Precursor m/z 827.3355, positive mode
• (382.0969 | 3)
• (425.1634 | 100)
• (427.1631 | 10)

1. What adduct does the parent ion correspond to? [2M+Na]+
2. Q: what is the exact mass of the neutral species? 402.1726
3. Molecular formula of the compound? C20H26N4O3S
4. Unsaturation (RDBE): 10
5. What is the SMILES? CCN(C(=O)Cn1nc(C)c(S(=O)(=O)N2CCc3ccccc32)c1C)C1CC1
6. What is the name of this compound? N-cyclopropyl-2-[4-(2,3-dihydro-1H-indole-1-sulfonyl)-3,5-dimethyl-1H-pyrazol-1-yl]-N-ethylacetamide
7. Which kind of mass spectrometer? Bruker timsTOF Pro 2
8. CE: 40 eV
9. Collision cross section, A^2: 281.0
